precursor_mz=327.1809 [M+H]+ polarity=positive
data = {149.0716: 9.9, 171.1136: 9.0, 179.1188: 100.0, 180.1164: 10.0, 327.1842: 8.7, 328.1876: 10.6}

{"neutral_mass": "326.1743", "formula": "C18H22N4O2", "smiles": "CC(NC(=O)N1CCN(c2cccc(O)c2)CC1)c1cccnc1", "instrument": "Bruker timsTOF Pro 2", "collision_energy": "20 eV", "ccs": "234.6"}
